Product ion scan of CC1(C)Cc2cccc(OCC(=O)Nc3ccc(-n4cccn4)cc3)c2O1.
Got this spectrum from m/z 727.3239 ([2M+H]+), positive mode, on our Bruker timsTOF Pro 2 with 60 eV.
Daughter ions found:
strong (>30%): 364.1659 200.0820 177.0915 160.0874
medium (5-30%): 201.0903 172.0877 164.0831 135.0444
CCS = 265.9
